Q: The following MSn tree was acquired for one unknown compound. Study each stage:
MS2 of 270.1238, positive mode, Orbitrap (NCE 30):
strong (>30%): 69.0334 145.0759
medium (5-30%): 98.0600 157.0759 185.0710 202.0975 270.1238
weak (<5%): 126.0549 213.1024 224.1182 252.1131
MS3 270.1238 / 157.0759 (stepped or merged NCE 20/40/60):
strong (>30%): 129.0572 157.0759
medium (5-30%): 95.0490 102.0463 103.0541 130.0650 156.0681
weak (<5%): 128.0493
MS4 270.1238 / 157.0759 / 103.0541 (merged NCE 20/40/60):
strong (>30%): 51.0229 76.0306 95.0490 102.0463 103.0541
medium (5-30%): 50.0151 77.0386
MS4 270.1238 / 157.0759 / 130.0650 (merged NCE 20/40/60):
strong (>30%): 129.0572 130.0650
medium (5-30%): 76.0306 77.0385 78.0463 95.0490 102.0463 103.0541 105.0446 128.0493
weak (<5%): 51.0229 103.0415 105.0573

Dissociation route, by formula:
C15H16N3O2+, minus C5H7NO2 gives C10H9N2+, minus C2H2N2 gives C8H7+
C15H16N3O2+, minus C5H7NO2 gives C10H9N2+, minus CHN gives C9H8N+
Determine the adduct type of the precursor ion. [M+H]+. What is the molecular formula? C15H15N3O2. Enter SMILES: O=C(CNC(=O)C1CC1)Nc1cccc2ncccc12.
